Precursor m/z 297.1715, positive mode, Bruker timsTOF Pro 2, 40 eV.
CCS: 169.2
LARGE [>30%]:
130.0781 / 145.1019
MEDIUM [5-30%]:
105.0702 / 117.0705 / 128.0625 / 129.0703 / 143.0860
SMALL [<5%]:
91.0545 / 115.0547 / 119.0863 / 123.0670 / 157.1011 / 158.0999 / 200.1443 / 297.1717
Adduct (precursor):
[M+H]+
Determine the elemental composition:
C17H20N4O
What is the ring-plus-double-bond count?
10
Annotated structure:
Cc1cc(C)cc(C2(C(=O)N3CCn4cnnc4C3)CC2)c1
